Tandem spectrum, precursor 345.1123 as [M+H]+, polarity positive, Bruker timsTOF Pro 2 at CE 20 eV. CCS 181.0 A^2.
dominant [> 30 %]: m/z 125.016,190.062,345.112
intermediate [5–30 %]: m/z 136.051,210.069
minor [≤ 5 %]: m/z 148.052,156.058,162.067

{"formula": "C17H17ClN4O2", "smiles": "CN(Cc1ccc(Cl)cc1)C(=O)CCn1nc2ccccn2c1=O"}
